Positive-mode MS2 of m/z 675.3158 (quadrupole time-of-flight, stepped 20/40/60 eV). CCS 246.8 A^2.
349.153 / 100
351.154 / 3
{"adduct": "[2M+Na]+", "neutral_mass": "326.1630", "formula": "C19H22N2O3"}
